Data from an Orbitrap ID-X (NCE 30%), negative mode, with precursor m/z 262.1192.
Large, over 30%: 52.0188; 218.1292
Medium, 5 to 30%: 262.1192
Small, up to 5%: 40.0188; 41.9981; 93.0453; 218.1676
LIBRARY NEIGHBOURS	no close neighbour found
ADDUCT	[M-H]-
NEUTRAL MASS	263.1270
FORMULA	C13H17N3O3
SMILES	Cc1ccc(C(=O)N2CCCC(C)(C(=O)O)C2)nn1
